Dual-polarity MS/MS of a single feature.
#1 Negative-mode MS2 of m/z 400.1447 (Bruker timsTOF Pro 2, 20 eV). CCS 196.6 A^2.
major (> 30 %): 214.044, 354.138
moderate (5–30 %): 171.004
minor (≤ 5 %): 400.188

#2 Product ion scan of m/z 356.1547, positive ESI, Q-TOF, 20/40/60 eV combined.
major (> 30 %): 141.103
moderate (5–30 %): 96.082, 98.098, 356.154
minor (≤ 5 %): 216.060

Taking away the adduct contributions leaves 355.1465 from 400.1447 as [M+HCOO]-; 355.1474 from 356.1547 as [M+H]+.
- Anyone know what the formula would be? C17H23ClFN3O2
- Top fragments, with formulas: from the [M+H]+ precursor, 216.060 C10H12ClFNO+; 141.103 C7H13N2O+; 98.098 C6H12N+; 96.082 C6H10N+
- SMILES: O=C(NCC1CCCNC1)N1CCOC(c2ccc(F)c(Cl)c2)C1
